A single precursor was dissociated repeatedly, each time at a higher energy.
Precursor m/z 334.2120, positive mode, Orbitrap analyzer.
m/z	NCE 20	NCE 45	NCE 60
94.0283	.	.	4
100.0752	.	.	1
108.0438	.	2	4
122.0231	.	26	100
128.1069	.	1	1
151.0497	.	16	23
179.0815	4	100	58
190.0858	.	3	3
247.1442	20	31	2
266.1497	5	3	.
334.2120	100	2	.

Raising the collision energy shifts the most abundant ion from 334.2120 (C18H28N3O3+) to 122.0231 (C6H4NO2+).
Question: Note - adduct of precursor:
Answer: [M+H]+
Question: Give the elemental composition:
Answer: C18H27N3O3
Question: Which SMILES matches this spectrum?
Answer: C1COCCN1CCCNC(=O)c1ccnc(OC2CCCC2)c1
